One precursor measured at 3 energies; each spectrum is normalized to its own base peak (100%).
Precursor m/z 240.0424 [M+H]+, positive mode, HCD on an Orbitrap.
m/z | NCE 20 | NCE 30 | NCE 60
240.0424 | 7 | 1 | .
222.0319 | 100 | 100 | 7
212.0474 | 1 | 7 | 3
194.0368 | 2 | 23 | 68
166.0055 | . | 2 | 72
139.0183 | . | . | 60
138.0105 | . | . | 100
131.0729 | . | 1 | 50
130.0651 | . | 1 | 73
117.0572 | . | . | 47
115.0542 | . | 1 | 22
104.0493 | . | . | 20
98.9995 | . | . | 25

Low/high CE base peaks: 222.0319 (C11H9ClNO2+) / 138.0105 (C7H5ClN+).
Q: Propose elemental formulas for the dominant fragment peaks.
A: 222.0319 C11H9ClNO2+; 194.0368 C10H9ClNO+; 166.0055 C8H5ClNO+; 139.0183 C10H3O+; 138.0105 C7H5ClN+; 131.0729 C9H9N+; 130.0651 C9H8N+; 117.0572 C8H7N+
Q: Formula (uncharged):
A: C11H10ClNO3
Q: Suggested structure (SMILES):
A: O=C(O)c1cc(N2CCCC2=O)ccc1Cl
Q: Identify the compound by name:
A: 2-CHLORO-5-(2-OXOPYRROLIDIN-1-YL)BENZOIC ACID
